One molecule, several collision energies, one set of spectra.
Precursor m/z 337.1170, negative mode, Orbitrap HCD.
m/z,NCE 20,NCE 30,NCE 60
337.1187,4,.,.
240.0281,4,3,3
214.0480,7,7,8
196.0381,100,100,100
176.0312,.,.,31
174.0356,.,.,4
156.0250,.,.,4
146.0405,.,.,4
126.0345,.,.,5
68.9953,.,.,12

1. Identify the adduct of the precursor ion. [M-H]-
2. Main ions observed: 196.0381 C10H5F3N-, 176.0312 C10H4F2N-, 68.9953 CF3-
3. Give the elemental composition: C17H17F3N2O2
4. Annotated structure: O=C(NCC1CCCOC1)c1cnc2ccccc2c1C(F)(F)F
